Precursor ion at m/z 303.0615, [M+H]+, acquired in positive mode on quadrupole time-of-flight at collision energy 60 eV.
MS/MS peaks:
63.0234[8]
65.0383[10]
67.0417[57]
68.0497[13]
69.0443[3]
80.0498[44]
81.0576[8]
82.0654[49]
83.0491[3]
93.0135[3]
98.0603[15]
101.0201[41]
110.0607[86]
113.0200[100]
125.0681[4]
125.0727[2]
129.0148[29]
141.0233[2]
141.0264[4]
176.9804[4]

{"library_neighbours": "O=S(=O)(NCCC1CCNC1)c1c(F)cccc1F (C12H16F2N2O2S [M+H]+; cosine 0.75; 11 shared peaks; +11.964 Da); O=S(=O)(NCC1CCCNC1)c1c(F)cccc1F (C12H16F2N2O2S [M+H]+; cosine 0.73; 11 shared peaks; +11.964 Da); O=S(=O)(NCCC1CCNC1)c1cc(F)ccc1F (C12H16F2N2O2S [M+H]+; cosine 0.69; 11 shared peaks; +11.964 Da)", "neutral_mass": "302.0537", "candidate_formulas": "C12H12F2N2O3S (+1.8 ppm), C10H17F2O4PS (-3.6 ppm), C8H15ClN2O8 (+8.4 ppm), C13H11N4O3P (-8.8 ppm); 65 CHNOPSFCl formulas within 10 ppm", "formula": "C12H12F2N2O3S", "smiles": "CCc1cnc(CNS(=O)(=O)c2ccc(F)cc2F)o1"}
